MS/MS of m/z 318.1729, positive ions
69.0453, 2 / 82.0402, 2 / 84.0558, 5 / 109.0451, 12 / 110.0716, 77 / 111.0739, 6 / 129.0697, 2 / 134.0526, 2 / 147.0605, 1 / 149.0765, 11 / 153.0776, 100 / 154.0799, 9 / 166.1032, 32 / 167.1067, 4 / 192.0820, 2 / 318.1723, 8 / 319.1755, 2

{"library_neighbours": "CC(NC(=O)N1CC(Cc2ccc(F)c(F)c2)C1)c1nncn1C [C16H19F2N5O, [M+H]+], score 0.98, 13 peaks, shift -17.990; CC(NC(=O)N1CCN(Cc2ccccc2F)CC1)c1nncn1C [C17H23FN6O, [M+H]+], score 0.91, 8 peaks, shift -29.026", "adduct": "[M+H]+", "formula": "C16H20FN5O", "fragments": "166.1032 C10H13FN+, 153.0776 C6H9N4O+, 149.0765 C10H10F+, 110.0716 C5H8N3+, 109.0451 C7H6F+", "smiles": "CC(NC(=O)N1CCC(c2cccc(F)c2)C1)c1nncn1C", "name": "3-(3-fluorophenyl)-N-[1-(4-methyl-4H-1,2,4-triazol-3-yl)ethyl]pyrrolidine-1-carboxamide", "instrument": "Bruker timsTOF Pro 2", "collision_energy": "20/40/60 eV combined", "ccs": "178.8"}
